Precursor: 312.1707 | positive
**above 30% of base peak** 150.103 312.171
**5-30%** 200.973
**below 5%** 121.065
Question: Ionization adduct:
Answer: [M+H]+
Question: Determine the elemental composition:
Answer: C18H21N3O2
Question: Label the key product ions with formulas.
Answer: 150.103 C8H12N3+
Question: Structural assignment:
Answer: COc1ccc(CCC(=O)N2CCNc3ncc(C)cc32)cc1
Question: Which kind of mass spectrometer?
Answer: Orbitrap ID-X
Question: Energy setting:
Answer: 20% (normalized)
